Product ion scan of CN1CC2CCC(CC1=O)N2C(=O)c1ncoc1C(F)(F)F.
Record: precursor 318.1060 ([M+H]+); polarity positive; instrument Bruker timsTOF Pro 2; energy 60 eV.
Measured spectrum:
mz,intensity,formula
163.9963,100,C5HF3NO2+
113.9994,32,
77.0397,17,
136.0014,15,C4HF3NO+
79.0556,14,
80.0508,8,
177.0272,8,C6H4F3N2O+
148.0508,6,
82.0664,5,C5H8N+
96.0819,5,C6H10N+
198.0471,5,
94.0663,4,
